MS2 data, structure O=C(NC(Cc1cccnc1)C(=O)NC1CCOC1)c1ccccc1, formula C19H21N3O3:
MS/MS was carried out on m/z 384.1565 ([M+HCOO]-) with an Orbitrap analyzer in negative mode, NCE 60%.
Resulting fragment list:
#mass/charge|Int.
41.998|0.95
44.998|0.25
67.018|0.04
84.045|0.08
92.050|0.06
94.029|0.03
95.037|0.05
104.050|1.00
108.045|0.05
118.066|0.17
120.045|0.61
131.037|0.09
132.045|0.19
146.061|0.20
147.056|0.03
148.040|0.07
157.076|0.11
172.064|0.05
187.087|0.33
217.098|0.30
